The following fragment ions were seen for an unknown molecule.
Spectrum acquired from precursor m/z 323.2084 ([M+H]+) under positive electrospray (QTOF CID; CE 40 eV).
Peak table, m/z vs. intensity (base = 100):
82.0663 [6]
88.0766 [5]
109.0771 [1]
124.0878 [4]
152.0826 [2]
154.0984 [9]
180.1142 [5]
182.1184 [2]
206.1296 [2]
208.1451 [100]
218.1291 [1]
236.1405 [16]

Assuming [M+H]+, what neutral mass results? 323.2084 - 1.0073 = 322.2011 Da.
Accurate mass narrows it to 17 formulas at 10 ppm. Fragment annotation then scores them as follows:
C13H27FN4O4 -1.6 ppm, 99%
C16H26N4O3 +2.0 ppm, 100%
C14H31N2O4P -3.2 ppm, 99%
C10H27N8O2P +5.2 ppm, 99%
C9H23FN10O2 +6.8 ppm, 100%
Rather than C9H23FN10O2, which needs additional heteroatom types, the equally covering C16H26N4O3 is selected (+2.0 ppm, RDBE 6).
Reading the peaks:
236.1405 C12H18N3O2+, loss of morpholine (C4H9NO)
208.1451 C11H18N3O+, loss of C5H9NO2
180.1142 C9H14N3O+, loss of C7H13NO2
154.0984 C7H12N3O+, loss of C9H15NO2
124.0878 C6H10N3+, loss of C10H17NO3
88.0766 C4H10NO+, loss of C12H17N3O2
82.0663 C5H8N+, loss of C11H19N3O3
Annotation: CC(C)(C)c1nc(N2CCC(C(=O)N3CCOCC3)CC2)no1, C16H26N4O3
